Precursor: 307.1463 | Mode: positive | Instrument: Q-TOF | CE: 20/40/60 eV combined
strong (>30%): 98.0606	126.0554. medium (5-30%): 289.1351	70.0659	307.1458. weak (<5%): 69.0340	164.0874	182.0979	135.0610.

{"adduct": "[M+H]+", "formula": "C16H19FN2O3", "precursor_ion": "C16H20FN2O3+", "diagnostic_ions": "70.0659 = pyrrolinium (proline/pyrrolidine immonium)", "groups": "amide; lactam; benzene ring; morpholine; aryl fluoride", "smiles": "O=C1CCCN1CC(=O)N1CCOC(c2ccc(F)cc2)C1"}
